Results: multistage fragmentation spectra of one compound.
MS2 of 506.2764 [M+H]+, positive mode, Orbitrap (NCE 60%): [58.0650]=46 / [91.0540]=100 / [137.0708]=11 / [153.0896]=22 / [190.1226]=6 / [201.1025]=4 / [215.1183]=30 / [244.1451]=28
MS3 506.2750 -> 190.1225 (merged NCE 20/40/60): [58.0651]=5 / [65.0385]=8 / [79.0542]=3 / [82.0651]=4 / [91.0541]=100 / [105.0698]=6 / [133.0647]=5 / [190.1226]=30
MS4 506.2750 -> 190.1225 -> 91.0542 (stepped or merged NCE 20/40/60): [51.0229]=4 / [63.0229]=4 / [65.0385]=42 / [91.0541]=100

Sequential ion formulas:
C28H36N5O4+ -(C16H20N4O3)-> C12H16NO+ -(C5H9NO)-> C7H7+
Question: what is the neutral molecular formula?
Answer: C28H35N5O4
Question: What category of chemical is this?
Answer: Carboxylic acids and derivatives / Amino acids, peptides, and analogues
Question: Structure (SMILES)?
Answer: CN1N=C2CCN(C(=O)C(COCc3ccccc3)NC(=O)C(C)(C)N)CC2(Cc2ccccc2)C1=O
Question: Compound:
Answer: Capromorelin
